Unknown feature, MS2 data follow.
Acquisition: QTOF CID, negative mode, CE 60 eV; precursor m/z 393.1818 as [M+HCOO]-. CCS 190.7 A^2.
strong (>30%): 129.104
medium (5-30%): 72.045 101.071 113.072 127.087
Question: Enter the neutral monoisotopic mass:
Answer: 348.1831
Question: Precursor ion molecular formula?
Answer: C15H29N4O6S-
Question: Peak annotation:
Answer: 129.104 C6H13N2O-; 127.087 C6H11N2O-; 113.072 C5H9N2O-; 101.071 C4H9N2O-; 72.045 C3H6NO-
Question: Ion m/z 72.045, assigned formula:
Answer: C3H6NO-
Question: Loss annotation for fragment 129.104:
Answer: C9H16N2O5S
Question: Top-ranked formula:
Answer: C14H28N4O4S
Question: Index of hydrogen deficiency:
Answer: 3
Question: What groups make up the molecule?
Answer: amide; sulfonamide; urea; piperidine
Question: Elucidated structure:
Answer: CCNC(=O)CN(CC)C(=O)NCC1CCN(S(C)(=O)=O)CC1
